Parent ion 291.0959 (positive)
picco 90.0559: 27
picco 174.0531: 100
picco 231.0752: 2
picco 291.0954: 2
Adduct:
[M+H]+
Candidate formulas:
C15H15FN2OS (-1.0 ppm), C7H19FN4O3S2 (+1.3 ppm), C12H13F3N2O3 (+2.7 ppm); 43 CHNOPSFCl formulas within 10 ppm
Best-fit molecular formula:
C12H13F3N2O3
Assign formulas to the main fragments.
174.0531 C8H7F3N+; 90.0559 C3H8NO2+
Which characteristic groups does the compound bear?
ester, amide, methoxy, aniline nitrogen, benzene ring, trifluoromethyl
Give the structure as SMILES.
COC(=O)CNC(=O)CNc1cccc(C(F)(F)F)c1
Which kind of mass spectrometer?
Bruker timsTOF Pro 2
CE:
20 eV
CCS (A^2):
166.7
